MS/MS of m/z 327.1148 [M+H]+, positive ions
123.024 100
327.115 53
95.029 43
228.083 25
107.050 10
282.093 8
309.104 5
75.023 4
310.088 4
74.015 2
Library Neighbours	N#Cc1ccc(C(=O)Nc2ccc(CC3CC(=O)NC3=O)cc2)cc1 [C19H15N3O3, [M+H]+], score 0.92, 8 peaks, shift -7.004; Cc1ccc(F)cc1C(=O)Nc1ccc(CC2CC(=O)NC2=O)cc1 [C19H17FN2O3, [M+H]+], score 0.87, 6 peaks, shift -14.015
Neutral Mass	326.1067
Formula	C18H15FN2O3
Rdbe	12
Smiles	O=C1CC(Cc2ccc(NC(=O)c3cccc(F)c3)cc2)C(=O)N1
Name	N-{4-[(2,5-dioxopyrrolidin-3-yl)methyl]phenyl}-3-fluorobenzamide
Instrument	Bruker timsTOF Pro 2
Collision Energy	stepped 20/40/60 eV
Ccs	173.5
